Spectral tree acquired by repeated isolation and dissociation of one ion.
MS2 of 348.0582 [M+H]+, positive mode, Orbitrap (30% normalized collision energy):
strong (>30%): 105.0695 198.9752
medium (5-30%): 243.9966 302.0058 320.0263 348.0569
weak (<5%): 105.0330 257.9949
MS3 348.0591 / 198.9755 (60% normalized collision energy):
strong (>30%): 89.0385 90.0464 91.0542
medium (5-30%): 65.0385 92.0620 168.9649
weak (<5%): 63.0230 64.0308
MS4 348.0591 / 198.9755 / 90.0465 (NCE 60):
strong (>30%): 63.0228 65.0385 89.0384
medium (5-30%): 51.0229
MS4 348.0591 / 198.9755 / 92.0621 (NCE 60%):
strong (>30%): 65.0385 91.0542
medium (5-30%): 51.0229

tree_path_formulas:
C17H19BrNO2+, minus C9H11NO gives C8H8BrO+, minus CH2BrO gives C7H6+
C17H19BrNO2+, minus C9H11NO gives C8H8BrO+, minus CBrO gives C7H8+
Formula: C17H18BrNO2
Smiles: Cc1ccc(OCC(=O)NC(C)c2ccccc2)c(Br)c1
